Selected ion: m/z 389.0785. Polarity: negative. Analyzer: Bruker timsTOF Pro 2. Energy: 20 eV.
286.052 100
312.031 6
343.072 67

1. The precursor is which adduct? [M+HCOO]-
2. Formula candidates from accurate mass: C14H18Cl2N4O2 (-1.1 ppm), C12H16N4O6S (+3.6 ppm), C11H18ClFN2O7 (+4.8 ppm), C7H16F4N4O5S (+7.4 ppm), C11H19F2N2O4PS (+9.2 ppm); 106 CHNOPSFCl formulas within 10 ppm
3. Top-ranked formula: C14H18Cl2N4O2
4. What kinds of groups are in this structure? amide; aniline nitrogen; urea; benzene ring; pyrrolidine; aryl chloride
5. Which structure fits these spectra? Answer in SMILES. CNC(=O)NCC(=O)NC1CCN(c2ccc(Cl)cc2Cl)C1
6. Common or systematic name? N-[1-(2,4-dichlorophenyl)pyrrolidin-3-yl]-2-[(methylcarbamoyl)amino]acetamide
